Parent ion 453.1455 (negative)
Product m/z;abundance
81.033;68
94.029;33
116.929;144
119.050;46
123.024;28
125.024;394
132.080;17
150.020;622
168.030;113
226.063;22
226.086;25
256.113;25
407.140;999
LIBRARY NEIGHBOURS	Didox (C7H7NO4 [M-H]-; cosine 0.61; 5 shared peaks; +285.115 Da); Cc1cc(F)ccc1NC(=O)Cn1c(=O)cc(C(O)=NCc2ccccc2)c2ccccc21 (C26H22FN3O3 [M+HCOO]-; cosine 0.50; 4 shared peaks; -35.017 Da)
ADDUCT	[M+HCOO]-
NEUTRAL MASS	408.1485
CANDIDATE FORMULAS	C23H21FN2O4 (-3.0 ppm), C18H27ClF2N2O2S (+5.7 ppm), C18H21FN4O6 (+6.8 ppm); 168 CHNOPSFCl formulas within 10 ppm
FORMULA	C23H21FN2O4
FRAGMENTS	407.140 C23H20FN2O4-, 150.020 C7H4NO3-, 81.033 C5H5O-
GROUPS	amide, benzene ring, morpholine, furan, aryl fluoride
SMILES	C(N)(=O)Cc1occc1C(=O)N1CC(c2ccccc2)OC(c2ccc(F)cc2)C1
INSTRUMENT	Bruker timsTOF Pro 2
COLLISION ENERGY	20/40/60 eV combined
CCS	218.1
